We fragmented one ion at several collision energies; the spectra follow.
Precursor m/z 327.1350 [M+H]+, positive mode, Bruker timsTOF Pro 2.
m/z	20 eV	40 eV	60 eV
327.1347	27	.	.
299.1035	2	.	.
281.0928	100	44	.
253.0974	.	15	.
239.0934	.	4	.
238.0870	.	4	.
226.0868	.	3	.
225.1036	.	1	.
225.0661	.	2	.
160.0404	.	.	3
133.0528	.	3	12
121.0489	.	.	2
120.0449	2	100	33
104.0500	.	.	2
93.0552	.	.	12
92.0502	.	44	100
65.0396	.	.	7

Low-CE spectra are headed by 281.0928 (C16H13N2O3+); high-CE spectra are headed by 92.0502 (C6H6N+).
1. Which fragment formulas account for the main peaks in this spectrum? 281.0928 C16H13N2O3+; 253.0974 C15H13N2O2+; 133.0528 C8H7NO+; 120.0449 C7H6NO+; 92.0502 C6H6N+
2. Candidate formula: C18H18N2O4
3. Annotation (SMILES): CCOC(=O)c1ccc2c(c1)N(C(=O)c1cncc(C)c1)CCO2
